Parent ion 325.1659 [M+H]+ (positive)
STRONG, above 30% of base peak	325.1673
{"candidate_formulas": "C18H20N4O2 (0.0 ppm), C10H22ClFN8O (-0.9 ppm), C15H29FO2S2 (-2.1 ppm), C13H21ClN8 (+2.6 ppm); 18 CHNOPSFCl formulas within 5 ppm", "formula": "C18H20N4O2", "precursor_ion": "C18H21N4O2+", "instrument": "Orbitrap ID-X", "collision_energy": "20% (normalized)"}
